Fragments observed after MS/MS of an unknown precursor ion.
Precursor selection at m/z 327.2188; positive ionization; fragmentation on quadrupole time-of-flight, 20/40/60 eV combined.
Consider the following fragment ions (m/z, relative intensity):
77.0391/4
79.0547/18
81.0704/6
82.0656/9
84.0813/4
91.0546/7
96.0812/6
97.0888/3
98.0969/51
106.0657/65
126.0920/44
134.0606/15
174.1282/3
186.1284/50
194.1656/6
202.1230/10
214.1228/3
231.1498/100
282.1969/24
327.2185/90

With [M+H]+ as the ion type, we get M = 327.2188 - 1.0073 = 326.2115.
The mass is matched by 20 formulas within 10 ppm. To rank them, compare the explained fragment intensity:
C19H26N4O +2.6 ppm, 100%
C12H23FN10 +7.4 ppm, 81%
C9H24F2N10O +3.9 ppm, 75%
C16H27FN4O2 -0.9 ppm, 62%
Anyone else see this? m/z 126.0920 fits C7H12NO+ from C19H26N4O but nothing from C12H23FN10.
The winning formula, C19H26N4O, shows a +2.6 ppm deviation and RDBE 9.
Interpretation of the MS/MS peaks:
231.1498 C14H19N2O+, loss of C5H8N2
186.1284 C13H16N+, loss of C6H11N3O
126.0920 C7H12NO+, loss of C12H15N3
106.0657 C7H8N+, loss of C12H19N3O
98.0969 C6H12N+, loss of C13H15N3O
Give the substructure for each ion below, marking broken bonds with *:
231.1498 *CC1CCCCN1C(C(N)=O)c1ccccc1
186.1284 *CC1CCCCN1C(*)c1ccccc1
98.0969 *CC1CCCCN1*
Structure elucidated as Cc1cc(C)n(CC2CCCCN2C(C(N)=O)c2ccccc2)n1; its formula is C19H26N4O.
